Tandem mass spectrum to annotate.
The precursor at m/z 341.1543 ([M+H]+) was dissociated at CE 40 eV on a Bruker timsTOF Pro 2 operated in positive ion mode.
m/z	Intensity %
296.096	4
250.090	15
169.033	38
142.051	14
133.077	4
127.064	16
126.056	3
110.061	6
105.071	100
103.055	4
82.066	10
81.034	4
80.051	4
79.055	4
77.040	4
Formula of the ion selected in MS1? C16H25N2O4S+
Key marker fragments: 77.040 = phenyl
From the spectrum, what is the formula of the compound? C16H24N2O4S
SMILES: Cc1ccc(S(=O)(=O)N2CC(C(=O)O)CC(N(C)C)C2)cc1C
